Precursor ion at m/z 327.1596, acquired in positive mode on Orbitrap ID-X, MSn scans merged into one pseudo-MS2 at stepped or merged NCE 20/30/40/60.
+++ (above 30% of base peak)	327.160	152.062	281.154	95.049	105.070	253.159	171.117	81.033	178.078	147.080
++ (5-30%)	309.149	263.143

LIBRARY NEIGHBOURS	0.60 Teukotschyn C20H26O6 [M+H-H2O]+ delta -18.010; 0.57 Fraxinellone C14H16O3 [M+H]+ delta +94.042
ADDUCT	[M+H-2H2O]+
NEUTRAL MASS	362.1729
FORMULA	C20H26O6
NEUTRAL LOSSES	H2O (water) to 309.149; CH2O2 (formic acid (or H2O + CO)) to 281.154
CLASS	Terpene lactones
NP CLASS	Terpenoids / Diterpenoids
SMILES	C12CCC=C(CO)C1(CO)C(O)CC(C)C21CC(c2ccoc2)OC1=O
MAIN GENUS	Teucrium
